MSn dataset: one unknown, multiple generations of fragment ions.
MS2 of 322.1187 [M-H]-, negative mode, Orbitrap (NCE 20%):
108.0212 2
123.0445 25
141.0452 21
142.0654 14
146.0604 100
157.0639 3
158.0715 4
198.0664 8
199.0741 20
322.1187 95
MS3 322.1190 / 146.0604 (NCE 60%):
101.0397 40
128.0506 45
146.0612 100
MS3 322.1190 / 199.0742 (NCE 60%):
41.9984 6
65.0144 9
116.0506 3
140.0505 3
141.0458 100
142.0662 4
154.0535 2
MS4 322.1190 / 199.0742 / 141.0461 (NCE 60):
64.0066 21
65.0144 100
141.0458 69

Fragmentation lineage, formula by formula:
C18H16N3O3-, minus C9H8N2O2 gives C9H8NO-
C18H16N3O3-, minus C7H7O2 gives C11H9N3O-, minus C2H4NO gives C9H5N2-
FORMULA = C18H17N3O3
SMILES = COc1ccccc1OCC(=O)NN=Cc1c[nH]c2ccccc12
NAME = N'-[(E)-1H-indol-3-ylmethylidene]-2-(2-methoxyphenoxy)acetohydrazide
